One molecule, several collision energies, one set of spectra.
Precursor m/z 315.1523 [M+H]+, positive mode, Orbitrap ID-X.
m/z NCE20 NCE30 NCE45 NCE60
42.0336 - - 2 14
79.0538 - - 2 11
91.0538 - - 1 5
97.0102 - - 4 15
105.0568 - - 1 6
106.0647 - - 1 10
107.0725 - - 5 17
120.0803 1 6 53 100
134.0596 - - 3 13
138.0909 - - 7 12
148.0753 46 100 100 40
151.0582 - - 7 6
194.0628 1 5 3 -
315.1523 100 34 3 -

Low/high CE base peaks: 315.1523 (C18H23N2OS+) / 120.0803 (C8H10N+).
Q: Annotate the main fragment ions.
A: 148.0753 C9H10NO+; 134.0596 C8H8NO+; 120.0803 C8H10N+; 107.0725 C7H9N+; 106.0647 C7H8N+; 97.0102 C5H5S+; 79.0538 C6H7+; 42.0336 C2H4N+
Q: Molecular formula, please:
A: C18H22N2OS
Q: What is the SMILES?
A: CN(C)c1cccc(C(=O)N2CCC(c3ccsc3)CC2)c1
